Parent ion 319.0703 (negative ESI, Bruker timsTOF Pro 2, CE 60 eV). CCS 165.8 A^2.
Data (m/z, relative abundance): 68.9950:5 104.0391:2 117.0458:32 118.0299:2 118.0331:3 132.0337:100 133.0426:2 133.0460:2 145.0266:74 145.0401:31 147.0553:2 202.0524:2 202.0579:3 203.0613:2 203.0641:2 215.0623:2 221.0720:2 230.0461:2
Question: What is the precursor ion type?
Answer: [M-H]-
Question: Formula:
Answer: C16H11F3N2O2
Question: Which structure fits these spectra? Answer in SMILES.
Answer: O=C1CN(C(=O)c2ccccc2C(F)(F)F)c2ccccc2N1
